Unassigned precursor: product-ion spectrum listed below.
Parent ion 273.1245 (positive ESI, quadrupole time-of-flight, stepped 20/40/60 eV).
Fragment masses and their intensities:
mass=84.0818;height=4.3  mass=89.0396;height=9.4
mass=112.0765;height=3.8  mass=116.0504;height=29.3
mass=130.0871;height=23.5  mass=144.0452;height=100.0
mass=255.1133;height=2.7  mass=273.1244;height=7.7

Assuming [M+H]+, subtracting the adduct gives 273.1245 - 1.0073 = 272.1172 Da for the neutral.
Mass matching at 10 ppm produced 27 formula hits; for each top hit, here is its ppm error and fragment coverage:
C7H18ClFN6O2 +3.1 ppm, 75%
C15H16N2O3 +4.2 ppm, 100%
C7H20N4O5S +6.6 ppm, 75%
C8H13FN8O2 +9.8 ppm, 100%
Candidate C15H16N2O3 preferred (+4.2 ppm, RDBE 9); candidates such as C8H13FN8O2 achieve the same coverage only with more heteroatom kinds.
Taking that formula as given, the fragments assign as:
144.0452 C9H6NO+, loss of C6H11NO2
130.0871 C6H12NO2+, loss of C9H5NO
116.0504 C8H6N+, loss of C7H11NO3
112.0765 C6H10NO+, loss of C9H7NO2
84.0818 C5H10N+, loss of C10H7NO3; tetrahydropyridinium (piperidine type)
This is 1-(1H-indole-3-carbonyl)piperidine-3-carboxylic acid (C15H16N2O3): O=C(O)C1CCCN(C(=O)c2c[nH]c3ccccc23)C1
